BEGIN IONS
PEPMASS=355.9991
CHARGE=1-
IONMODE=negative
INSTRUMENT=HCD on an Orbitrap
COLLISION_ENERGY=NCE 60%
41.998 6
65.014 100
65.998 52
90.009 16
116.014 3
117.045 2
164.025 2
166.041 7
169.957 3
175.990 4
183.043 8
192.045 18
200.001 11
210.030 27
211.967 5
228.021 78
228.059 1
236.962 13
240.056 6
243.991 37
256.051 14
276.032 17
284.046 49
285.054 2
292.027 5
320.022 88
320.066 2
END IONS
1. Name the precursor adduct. [M-H]-
2. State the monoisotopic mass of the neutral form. 357.0072
3. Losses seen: ClH (hydrogen chloride) to 320.022
4. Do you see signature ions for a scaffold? 41.998 = cyanate
5. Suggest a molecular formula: C17H9Cl2N3O2
6. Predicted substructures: nitrile, benzene ring, pyrimidine, aryl chloride
7. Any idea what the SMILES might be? N#CC(=C(O)c1ccc(Cl)cc1Cl)c1nc2ccccc2c(=O)[nH]1
8. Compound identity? Ciliobrevin A
